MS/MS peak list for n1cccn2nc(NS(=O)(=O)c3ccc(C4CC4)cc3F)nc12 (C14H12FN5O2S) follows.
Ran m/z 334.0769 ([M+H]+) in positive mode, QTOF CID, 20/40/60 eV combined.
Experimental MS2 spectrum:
mz,intensity,formula
80.0375,4,
95.0485,5,
106.0408,3,
109.0458,4,C7H6F+
115.0548,6,
133.0458,6,C9H6F+
134.0491,10,
135.0549,71,
175.0675,6,
198.0094,4,
268.0996,7,
334.0775,100,C14H13FN5O2S+
CCS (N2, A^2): 173.7
